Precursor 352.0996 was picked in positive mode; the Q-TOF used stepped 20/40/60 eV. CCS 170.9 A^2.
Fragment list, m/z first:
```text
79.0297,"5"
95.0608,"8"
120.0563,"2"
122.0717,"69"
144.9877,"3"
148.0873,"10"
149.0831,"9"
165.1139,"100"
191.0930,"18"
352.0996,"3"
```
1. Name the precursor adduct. [M+H]+
2. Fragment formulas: 191.0930 C9H11N4O+, 165.1139 C8H13N4+, 122.0717 C6H8N3+
3. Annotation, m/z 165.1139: C8H13N4+
4. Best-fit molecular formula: C15H18ClN5OS
5. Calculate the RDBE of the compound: 9
6. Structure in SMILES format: O=C(NCCc1ccc(Cl)s1)N1CCN(c2cnccn2)CC1
